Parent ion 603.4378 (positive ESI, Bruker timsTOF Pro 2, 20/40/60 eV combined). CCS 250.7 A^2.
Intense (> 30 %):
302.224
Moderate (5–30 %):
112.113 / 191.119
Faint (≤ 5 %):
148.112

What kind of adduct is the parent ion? [2M+H]+. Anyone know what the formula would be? C18H27N3O. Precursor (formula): C36H55N6O2+. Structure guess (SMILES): CC(C)C(CNC(=O)N1CC2CCCC2C1)c1cccnc1.
